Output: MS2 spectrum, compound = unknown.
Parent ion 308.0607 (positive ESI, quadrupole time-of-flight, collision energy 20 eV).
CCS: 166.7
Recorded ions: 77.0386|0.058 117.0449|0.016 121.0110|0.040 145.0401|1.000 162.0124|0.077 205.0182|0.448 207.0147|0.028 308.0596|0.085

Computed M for [M+H]+: 308.0607 - 1.0073 = 307.0534
Neutral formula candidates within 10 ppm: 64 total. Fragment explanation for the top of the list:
C10H12F2N3O4P +0.2 ppm, 100%
C7H11ClFN9S +1.2 ppm, 100%
C15H9N5OS +2.1 ppm, 100%
C12H7F2N5O3 +5.6 ppm, 100%
C15H9N5OS and C12H7F2N5O3 explain the fragments about equally well. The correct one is C15H9N5OS (+2.1 ppm, RDBE 14).
Identify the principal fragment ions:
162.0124 C7H4N3S+, loss of C8H6N2O
145.0401 C8H5N2O+, loss of C7H5N3S
77.0386 C6H5+, loss of C9H5N5OS; phenyl
Correct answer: c1ccc(-c2nnc(Sc3ccc4nccnc4n3)o2)cc1 with formula C15H9N5OS
